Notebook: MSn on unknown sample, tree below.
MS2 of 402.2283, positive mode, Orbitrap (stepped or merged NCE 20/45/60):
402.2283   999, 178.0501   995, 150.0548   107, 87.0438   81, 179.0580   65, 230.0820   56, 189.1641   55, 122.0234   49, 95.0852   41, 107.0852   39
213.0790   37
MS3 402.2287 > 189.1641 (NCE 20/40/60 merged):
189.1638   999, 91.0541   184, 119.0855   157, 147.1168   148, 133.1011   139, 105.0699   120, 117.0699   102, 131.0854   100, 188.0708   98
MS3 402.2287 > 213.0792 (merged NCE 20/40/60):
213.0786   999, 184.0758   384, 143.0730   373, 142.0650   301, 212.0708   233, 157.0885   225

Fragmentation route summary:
C23H32NO5+ -(C9H11NO5)-> C14H21+
C23H32NO5+ -(C10H21O3)-> C13H11NO2+
What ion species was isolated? [M+H]+
What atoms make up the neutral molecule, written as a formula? C23H31NO5
What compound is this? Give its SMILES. CC1CCC2C(C)(C)C(O)C(O)CC2(C)C12Cc1c(O)cc3c(c1O2)CNC3=O
Known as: Chartarlactam J
Taxa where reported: Stachybotrys chartarum
